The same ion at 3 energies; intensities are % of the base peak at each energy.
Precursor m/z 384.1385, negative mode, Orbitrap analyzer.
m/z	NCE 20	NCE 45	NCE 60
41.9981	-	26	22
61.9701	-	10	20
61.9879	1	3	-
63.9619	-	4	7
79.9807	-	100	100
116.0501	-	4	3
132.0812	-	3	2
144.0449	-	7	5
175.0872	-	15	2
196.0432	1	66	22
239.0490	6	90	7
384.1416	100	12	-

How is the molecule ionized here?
[M-H]-
Major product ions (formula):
239.0490 C10H11N2O3S-, 196.0432 C9H10NO2S-, 175.0872 C10H11N2O-, 79.9807 H2NO2S-, 61.9701 NOS-, 41.9981 CNO-
What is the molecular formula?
C20H23N3O3S
Connectivity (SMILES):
c12cc(C(=O)NC3CN(C)Cc4ccccc43)cc(S(N)(=O)=O)c1CCC2
